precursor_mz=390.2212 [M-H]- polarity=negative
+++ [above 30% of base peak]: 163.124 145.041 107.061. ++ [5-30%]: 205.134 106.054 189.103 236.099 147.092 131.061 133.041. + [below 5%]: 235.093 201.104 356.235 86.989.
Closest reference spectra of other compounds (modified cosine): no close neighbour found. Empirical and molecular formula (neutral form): C21H33N3O2S. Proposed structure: CN(C(=O)CSCC(=O)Nc1ccccc1NC(C)(C)C)C1CCCCC1. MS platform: Bruker timsTOF Pro 2. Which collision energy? 40 eV. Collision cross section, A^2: 193.7.
